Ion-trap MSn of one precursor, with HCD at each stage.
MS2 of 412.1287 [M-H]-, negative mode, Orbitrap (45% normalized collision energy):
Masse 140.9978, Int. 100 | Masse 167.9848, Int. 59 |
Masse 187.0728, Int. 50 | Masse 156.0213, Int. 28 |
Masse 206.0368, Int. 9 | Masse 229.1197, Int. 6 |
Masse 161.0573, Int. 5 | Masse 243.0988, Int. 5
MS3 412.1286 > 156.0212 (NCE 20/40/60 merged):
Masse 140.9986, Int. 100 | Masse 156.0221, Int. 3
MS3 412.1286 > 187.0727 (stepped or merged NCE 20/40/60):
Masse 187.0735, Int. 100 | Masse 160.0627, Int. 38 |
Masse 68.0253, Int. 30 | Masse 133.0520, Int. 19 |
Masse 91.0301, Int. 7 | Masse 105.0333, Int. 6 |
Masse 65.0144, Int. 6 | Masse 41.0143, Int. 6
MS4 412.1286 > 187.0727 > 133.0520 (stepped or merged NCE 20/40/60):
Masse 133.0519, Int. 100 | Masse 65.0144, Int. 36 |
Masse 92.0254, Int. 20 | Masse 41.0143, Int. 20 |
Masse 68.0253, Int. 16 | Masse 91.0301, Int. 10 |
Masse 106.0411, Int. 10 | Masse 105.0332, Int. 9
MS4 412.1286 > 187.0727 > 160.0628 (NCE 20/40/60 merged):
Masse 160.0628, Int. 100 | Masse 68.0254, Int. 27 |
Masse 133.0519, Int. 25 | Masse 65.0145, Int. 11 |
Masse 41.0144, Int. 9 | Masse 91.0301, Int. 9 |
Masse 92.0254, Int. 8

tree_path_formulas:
C19H19ClN7O2- -(C11H12ClNO2)-> C8H7N6- -(C2H2N2)-> C6H5N4-
C19H19ClN7O2- -(C11H12ClNO2)-> C8H7N6- -(CHN)-> C7H6N5-
FORMULA	C19H20ClN7O2
SMILES	COc1ccc(Cl)cc1NC(=O)C1CCCN(c2cc(-n3cncn3)ncn2)C1
